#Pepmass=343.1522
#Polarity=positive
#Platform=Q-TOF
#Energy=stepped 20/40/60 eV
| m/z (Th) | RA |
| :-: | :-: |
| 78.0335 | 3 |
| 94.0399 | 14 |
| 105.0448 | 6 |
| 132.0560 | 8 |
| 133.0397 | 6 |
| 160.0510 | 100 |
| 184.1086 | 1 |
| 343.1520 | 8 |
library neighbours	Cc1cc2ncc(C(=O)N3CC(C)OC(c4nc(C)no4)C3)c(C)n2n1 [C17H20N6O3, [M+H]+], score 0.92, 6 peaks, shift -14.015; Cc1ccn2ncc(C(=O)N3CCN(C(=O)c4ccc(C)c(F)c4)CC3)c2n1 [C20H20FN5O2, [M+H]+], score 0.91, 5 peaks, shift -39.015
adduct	[M+H]+
neutral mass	342.1440
candidate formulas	C21H23FOS (-1.3 ppm), C16H18N6O3 (+2.6 ppm), C15H25F3O3S (-8.0 ppm), C14H28Cl2N2O3 (-8.1 ppm); 60 CHNOPSFCl formulas within 10 ppm
formula	C16H18N6O3
groups	amide; morpholine; pyrazole; pyrimidine
smiles	Cc1noc(C2CN(C(=O)c3cn4nccc4nc3C)CC(C)O2)n1
